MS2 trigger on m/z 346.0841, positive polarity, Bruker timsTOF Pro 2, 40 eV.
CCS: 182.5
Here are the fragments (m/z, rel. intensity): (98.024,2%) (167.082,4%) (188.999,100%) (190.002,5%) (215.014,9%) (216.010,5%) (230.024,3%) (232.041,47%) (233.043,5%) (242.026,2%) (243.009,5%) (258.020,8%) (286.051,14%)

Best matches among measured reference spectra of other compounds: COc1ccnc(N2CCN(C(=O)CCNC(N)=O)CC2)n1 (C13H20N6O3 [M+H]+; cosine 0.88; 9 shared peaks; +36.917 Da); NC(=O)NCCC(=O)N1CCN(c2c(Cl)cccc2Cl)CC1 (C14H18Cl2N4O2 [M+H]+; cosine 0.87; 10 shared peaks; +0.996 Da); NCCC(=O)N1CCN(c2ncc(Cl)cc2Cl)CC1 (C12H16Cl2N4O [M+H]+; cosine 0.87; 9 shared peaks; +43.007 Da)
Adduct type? [M+H]+
Which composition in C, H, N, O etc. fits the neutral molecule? C13H17Cl2N5O2
Anyone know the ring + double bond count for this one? 7
Notes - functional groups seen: amide, urea, pyridine, piperazine, aryl chloride
Structure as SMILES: NC(=O)NCCC(=O)N1CCN(c2ncc(Cl)cc2Cl)CC1
Identified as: {3-[4-(3,5-dichloropyridin-2-yl)piperazin-1-yl]-3-oxopropyl}urea
